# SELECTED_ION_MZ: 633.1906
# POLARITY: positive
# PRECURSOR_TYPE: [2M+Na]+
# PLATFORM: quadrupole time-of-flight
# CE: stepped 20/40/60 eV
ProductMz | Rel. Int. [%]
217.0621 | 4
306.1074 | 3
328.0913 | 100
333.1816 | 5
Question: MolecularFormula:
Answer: C14H15N3O5
Question: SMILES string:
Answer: C(=O)(CCn1c(=O)[nH]c(=O)c2ccccc21)OC(C)C(N)=O
